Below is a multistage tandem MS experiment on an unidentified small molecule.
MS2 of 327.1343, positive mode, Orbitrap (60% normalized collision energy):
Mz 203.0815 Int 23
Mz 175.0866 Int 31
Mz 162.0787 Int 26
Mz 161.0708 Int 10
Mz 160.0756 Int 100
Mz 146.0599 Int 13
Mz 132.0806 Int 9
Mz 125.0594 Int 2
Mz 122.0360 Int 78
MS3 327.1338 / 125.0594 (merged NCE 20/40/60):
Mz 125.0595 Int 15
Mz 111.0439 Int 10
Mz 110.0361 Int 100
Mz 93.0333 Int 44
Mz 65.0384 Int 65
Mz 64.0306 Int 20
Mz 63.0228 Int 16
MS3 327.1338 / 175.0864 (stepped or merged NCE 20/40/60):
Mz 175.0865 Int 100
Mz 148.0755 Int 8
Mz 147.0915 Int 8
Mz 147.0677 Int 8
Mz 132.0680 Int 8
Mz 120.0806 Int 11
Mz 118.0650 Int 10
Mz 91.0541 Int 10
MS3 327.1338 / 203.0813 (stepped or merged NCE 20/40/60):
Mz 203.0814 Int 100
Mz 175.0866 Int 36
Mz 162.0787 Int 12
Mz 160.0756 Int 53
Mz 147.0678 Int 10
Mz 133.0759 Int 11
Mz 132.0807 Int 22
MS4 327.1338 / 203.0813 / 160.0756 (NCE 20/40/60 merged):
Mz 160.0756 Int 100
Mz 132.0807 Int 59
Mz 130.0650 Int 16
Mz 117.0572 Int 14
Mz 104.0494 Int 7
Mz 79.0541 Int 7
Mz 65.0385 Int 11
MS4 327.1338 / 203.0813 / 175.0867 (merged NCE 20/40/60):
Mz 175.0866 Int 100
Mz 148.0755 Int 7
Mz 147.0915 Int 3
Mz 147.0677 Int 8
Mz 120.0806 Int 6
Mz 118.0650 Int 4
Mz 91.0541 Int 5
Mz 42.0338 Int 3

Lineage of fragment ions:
C18H19N2O4+, minus C11H10N2O2 gives C7H9O2+
C18H19N2O4+, minus C8H8O3 gives C10H11N2O+
C18H19N2O4+, minus C7H8O2 gives C11H11N2O2+, minus CHNO gives C10H10NO+
C18H19N2O4+, minus C7H8O2 gives C11H11N2O2+, minus CO gives C10H11N2O+
Precursor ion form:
[M+H]+
Formula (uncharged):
C18H18N2O4
Suggested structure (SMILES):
COc1ccccc1OCC(=O)Nc1ccc2c(c1)CC(=O)N2C
